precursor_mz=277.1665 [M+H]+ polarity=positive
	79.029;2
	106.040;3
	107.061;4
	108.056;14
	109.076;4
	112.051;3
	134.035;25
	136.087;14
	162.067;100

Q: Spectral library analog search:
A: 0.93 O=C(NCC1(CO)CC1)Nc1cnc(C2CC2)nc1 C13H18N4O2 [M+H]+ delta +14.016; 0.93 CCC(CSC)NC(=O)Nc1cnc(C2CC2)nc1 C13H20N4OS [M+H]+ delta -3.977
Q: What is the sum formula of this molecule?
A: C14H20N4O2
Q: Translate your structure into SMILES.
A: COC1(CNC(=O)Nc2cnc(C3CC3)nc2)CCC1
Q: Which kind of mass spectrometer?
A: Bruker timsTOF Pro 2
Q: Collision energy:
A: 40 eV
Q: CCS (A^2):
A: 170.4
